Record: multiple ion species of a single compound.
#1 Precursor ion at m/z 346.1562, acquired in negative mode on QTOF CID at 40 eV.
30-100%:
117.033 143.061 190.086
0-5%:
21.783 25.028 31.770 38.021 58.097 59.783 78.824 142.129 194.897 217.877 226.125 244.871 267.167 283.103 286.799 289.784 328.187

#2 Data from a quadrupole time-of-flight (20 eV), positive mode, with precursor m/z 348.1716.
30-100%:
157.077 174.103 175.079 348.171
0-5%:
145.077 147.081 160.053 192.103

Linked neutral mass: 347.1635 from 346.1562 as [M-H]-; 347.1643 from 348.1716 as [M+H]+
Proposed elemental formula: C21H21N3O2. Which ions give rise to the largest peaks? from the [M+H]+ precursor, 192.103 C11H14NO2+; 174.103 C10H12N3+; 160.053 C8H6N3O+; 157.077 C10H9N2+; 147.081 C10H11O+. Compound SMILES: COc1ccccc1C1CC1C(=O)NCc1ncc(-c2ccccc2)[nH]1.
